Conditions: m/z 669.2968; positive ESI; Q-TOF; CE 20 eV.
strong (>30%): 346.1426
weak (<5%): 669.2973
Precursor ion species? [2M+Na]+. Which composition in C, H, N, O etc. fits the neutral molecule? C17H22FNO4.
